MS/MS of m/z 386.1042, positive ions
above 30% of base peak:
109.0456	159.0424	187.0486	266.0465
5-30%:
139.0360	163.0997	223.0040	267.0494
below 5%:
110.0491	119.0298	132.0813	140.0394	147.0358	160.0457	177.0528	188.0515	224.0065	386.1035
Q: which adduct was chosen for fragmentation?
[M+H]+
What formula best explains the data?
C18H18F3NO3S
Formula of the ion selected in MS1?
C18H19F3NO3S+
Identify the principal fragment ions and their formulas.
266.0465 C10H11F3NO2S+; 223.0040 C8H6F3O2S+; 159.0424 C8H6F3+
Predicted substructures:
sulfonamide, benzene ring, morpholine, trifluoromethyl
Canonical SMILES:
O=S(=O)(c1ccc(CC(F)(F)F)cc1)N1CCOCC1c1ccccc1
Instrument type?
Bruker timsTOF Pro 2
Energy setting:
20/40/60 eV combined
CCS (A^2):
174.7
